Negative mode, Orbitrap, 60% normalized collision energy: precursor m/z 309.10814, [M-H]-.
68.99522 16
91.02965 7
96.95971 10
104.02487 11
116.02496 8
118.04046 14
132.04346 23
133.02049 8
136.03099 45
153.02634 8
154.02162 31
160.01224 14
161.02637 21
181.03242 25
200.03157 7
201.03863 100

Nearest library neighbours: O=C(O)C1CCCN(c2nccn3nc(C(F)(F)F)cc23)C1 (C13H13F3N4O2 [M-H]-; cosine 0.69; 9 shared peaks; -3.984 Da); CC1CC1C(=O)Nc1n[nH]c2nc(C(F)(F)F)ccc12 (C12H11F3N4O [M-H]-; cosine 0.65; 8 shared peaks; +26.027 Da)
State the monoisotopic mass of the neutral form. 310.1154
Neutral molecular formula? C13H13F3N6
Fragment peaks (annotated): 201.03863 C7H4F3N4-; 181.03242 C7H3F2N4-; 161.02637 C7H2FN4-; 132.04346 C6H4N4-; 68.99522 CF3-
Elucidated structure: Cn1cc(CCNc2nccn3nc(C(F)(F)F)cc23)cn1
